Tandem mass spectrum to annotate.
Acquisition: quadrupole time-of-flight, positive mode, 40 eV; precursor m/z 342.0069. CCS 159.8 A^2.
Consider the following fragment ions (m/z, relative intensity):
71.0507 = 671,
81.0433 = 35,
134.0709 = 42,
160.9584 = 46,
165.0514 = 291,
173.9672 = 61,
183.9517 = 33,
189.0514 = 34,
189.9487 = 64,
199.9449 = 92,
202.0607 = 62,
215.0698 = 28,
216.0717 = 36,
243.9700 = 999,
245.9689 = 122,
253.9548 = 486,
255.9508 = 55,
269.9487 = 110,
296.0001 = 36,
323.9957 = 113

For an [M+H]+ ion, the uncharged species has mass 342.0069 - 1.0073 = 340.9996 Da.
The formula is C10H11BrF3N3O2 (+2.8 ppm, RDBE 5).
Which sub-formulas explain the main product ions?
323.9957 C10H10BrF3N3O+, loss of water (H2O)
269.9487 C6H4BrF3N3O+, loss of C4H8O
243.9700 C5H6BrF3N3+, loss of C5H6O2
199.9449 C5H3BrN3O+, loss of C5H9F3O
71.0507 C4H7O+, loss of C6H5BrF3N3O
Interpreted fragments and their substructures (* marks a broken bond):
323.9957 *CCCC(*)C(=O)Nc1nn(CC(F)(F)F)cc1Br
269.9487 *C(=O)Nc1nn(CC(F)(F)F)cc1Br
243.9700 *Nc1nn(CC(F)(F)F)cc1Br
199.9449 *Cn1cc(Br)c(NC(*)=O)n1
The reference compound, O=C(Nc1nn(CC(F)(F)F)cc1Br)C1CCCO1, has the formula C10H11BrF3N3O2.
